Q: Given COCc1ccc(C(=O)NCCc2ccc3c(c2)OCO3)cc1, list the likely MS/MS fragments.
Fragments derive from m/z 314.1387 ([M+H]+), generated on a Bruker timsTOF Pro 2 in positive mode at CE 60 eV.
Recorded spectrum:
65.038 : 4, 89.039 : 100, 91.054 : 53, 118.041 : 3, 119.049 : 10, 121.065 : 3, 149.060 : 8
CCS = 176.4
